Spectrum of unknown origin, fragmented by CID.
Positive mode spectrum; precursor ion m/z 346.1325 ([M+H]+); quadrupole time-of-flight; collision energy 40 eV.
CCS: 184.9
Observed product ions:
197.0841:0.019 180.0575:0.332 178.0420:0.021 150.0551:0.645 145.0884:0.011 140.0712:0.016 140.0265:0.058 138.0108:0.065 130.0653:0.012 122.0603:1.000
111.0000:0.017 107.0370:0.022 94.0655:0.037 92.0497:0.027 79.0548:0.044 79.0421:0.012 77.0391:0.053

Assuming [M+H]+, subtracting the adduct gives 346.1325 - 1.0073 = 345.1252 Da for the neutral.
Formula: C18H20ClN3O2, +2.4 ppm, RDBE 10 (one of 65 candidates at 10 ppm).
How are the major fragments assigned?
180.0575 C10H11ClN+, loss of C8H10N2O2
150.0551 C8H8NO2+, loss of C10H13ClN2
140.0265 C7H7ClN+, loss of C11H14N2O2
138.0108 C7H5ClN+, loss of C11H16N2O2
122.0603 C7H8NO+, loss of C11H13ClN2O
94.0655 C6H8N+, loss of C12H13ClN2O2
79.0548 C6H7+, loss of C12H14ClN3O2
77.0391 C6H5+, loss of C12H16ClN3O2; phenyl
Assigned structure COc1cccc(CC(=O)NC2CCN(c3ccc(Cl)cc3)C2)n1; molecular formula C18H20ClN3O2.
